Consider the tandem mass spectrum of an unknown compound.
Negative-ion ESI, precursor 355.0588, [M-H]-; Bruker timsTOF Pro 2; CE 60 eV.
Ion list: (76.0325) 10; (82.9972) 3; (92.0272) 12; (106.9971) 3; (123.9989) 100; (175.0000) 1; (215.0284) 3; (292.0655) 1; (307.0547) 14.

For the [M-H]- case the neutral comes to 355.0588 + 1.0073 = 356.0661 Da.
Accurate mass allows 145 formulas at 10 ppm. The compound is C18H16N2O2S2 (+2.1 ppm, 12 rings plus double bonds).
Going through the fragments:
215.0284 C11H7N2OS-, loss of C7H8OS
123.9989 C6H4OS-, loss of C12H11N2OS
76.0325 C6H4-, loss of C12H11N2O2S2
Identified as CS(=O)c1ccc(C(=O)Nc2ccc3nc(C4CC4)sc3c2)cc1 (molecular formula C18H16N2O2S2).
